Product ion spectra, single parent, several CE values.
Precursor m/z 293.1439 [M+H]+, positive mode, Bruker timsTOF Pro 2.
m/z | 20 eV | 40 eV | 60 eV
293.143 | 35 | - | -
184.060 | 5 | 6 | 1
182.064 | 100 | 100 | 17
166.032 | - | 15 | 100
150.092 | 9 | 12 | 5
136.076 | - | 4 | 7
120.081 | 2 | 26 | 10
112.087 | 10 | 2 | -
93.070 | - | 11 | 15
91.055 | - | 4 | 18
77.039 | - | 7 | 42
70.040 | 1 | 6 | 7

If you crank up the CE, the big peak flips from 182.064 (C9H12NOS+) to 166.032 (C8H8NOS+).
{"fragments": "182.064 C9H12NOS+; 166.032 C8H8NOS+; 150.092 C9H12NO+; 120.081 C8H10N+; 91.055 C7H7+", "formula": "C14H20N4OS", "smiles": "COc1c(C)cnc(CSc2nncn2C(C)C)c1C"}
